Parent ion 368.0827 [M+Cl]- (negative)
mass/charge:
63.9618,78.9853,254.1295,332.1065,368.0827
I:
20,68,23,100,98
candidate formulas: C10H22Cl2FN5O2 (-0.5 ppm), C17H12FN7 (-1.6 ppm), C9H24N3O6PS (+2.9 ppm), C13H21Cl2N5O (+3.0 ppm), C16H19N3O3S (-4.2 ppm); 31 CHNOPSFCl formulas within 5 ppm
formula: C16H19N3O3S
fragments: 332.1065 C16H18N3O3S-, 254.1295 C15H16N3O-, 78.9853 CH3O2S-, 63.9618 O2S-
smiles: C(C(=O)NCc1ccncc1)N(c1ccc(C)cc1)S(C)(=O)=O
instrument: Orbitrap ID-X
collision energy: stepped or merged NCE 15/20/60
